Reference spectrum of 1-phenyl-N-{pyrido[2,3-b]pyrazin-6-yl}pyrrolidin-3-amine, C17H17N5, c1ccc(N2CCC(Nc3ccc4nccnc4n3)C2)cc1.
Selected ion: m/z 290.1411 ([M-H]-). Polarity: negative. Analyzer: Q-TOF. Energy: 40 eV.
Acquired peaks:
STRONG (30-100%): 144.057 [C8H6N3-]	145.053 [C7H5N4-]
MEDIUM (5-30%): 92.051 [C6H6N-]	106.066 [C7H8N-]	185.083 [C10H9N4-]
WEAK (0-5%): 118.040
CCS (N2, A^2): 174.2
